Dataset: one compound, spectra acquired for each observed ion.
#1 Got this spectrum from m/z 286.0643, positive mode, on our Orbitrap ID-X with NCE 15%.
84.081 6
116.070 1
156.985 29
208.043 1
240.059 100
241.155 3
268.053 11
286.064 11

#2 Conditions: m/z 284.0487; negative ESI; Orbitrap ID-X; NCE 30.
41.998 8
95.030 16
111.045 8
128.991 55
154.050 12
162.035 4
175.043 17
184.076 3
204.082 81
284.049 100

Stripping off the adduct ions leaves 285.0570 from 286.0643 as [M+H]+; 285.0560 from 284.0487 as [M-H]-.
FORMULA: C13H13ClFNO3
FRAGMENTS: from the [M-H]- precursor, 204.082 C12H11FNO-; 154.050 C7H8NO3-; 128.991 C6H3ClF-; 95.030 C6H4F-; 41.998 CNO-
SMILES: C(=O)(O)C1(NC(=O)c2cccc(F)c2Cl)CCCC1
